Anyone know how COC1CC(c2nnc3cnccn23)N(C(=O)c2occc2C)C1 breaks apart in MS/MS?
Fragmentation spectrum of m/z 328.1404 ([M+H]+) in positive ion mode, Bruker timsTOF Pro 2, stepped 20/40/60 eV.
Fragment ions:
strong (>30%): 328.1409 109.0288
medium (5-30%): 208.0972 171.0669 121.0512
weak (<5%): 176.0712
